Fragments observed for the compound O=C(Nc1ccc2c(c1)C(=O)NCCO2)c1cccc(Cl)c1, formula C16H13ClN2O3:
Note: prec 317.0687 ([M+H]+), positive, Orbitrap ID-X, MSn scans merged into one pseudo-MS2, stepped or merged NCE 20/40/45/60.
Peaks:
70.0286 = 9; 74.0149 = 10; 75.0228 = 66; 110.9994 = 13; 129.0100 = 32; 138.9944 = 74; 139.0055 = 43; 317.0689 = 100
